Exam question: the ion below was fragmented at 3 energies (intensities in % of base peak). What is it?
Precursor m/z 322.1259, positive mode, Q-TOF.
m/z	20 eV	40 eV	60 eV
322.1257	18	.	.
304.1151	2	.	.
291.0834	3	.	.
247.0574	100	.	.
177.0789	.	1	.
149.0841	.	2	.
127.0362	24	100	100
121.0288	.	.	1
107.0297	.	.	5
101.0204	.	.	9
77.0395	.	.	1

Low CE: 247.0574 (C14H9F2O2+) most intense. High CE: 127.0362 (C7H5F2+) most intense.
adduct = [M+H]+
formula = C17H17F2NO3
smiles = CN(CCO)C(=O)c1ccc(OCc2ccc(F)c(F)c2)cc1
